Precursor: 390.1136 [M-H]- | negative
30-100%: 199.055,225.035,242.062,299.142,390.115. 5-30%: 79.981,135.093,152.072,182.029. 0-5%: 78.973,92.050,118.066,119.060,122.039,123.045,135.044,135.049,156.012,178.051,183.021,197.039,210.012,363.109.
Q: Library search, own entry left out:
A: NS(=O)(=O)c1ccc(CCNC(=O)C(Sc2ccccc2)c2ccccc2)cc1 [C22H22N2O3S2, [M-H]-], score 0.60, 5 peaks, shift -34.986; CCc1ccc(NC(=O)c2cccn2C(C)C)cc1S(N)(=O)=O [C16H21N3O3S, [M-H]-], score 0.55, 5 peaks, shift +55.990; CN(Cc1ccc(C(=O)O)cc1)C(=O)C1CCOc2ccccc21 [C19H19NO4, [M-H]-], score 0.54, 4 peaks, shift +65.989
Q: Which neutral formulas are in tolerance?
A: C15H23Cl2F4N3 (+0.9 ppm), C17H27FNO2PS2 (+1.0 ppm), C18H21N3O5S (+1.8 ppm), C24H16F3NO (+6.3 ppm); 133 CHNOPSFCl formulas within 10 ppm
Q: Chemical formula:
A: C18H21N3O5S
Q: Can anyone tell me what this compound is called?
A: 3-[2-(1,3-dioxaindan-5-yl)ethyl]-1-[1-(3-sulfamoylphenyl)ethyl]urea
Q: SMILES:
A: CC(NC(=O)NCCc1ccc2c(c1)OCO2)c1cccc(S(N)(=O)=O)c1
Q: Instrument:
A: Bruker timsTOF Pro 2
Q: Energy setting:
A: 20/40/60 eV combined
Q: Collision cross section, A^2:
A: 187.7
